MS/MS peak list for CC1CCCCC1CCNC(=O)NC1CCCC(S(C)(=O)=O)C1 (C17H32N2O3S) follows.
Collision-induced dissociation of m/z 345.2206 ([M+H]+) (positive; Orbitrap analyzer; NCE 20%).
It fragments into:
strong (>30%): 142.1589 [C9H20N+] 178.0896 [C7H16NO2S+] 345.2202 [C17H33N2O3S+]
medium (5-30%): 265.2273 [C16H29N2O+]
